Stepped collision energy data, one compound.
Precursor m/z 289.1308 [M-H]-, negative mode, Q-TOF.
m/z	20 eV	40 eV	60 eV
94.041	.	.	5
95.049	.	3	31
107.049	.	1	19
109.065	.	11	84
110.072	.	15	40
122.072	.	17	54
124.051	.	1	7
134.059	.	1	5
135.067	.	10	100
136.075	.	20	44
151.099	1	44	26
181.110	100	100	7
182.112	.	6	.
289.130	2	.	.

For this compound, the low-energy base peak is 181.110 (C8H13N4O-) and the high-energy base peak is 135.067 (C6H7N4-).
Which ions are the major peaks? 181.110 C8H13N4O-, 151.099 C7H11N4-, 136.075 C8H10NO-, 135.067 C6H7N4-, 122.072 C6H8N3-, 110.072 C5H8N3-. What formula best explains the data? C14H18N4O3. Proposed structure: C(=O)(Cc1ccoc1)N1CCOC(c2nc(CC)n[nH]2)C1.
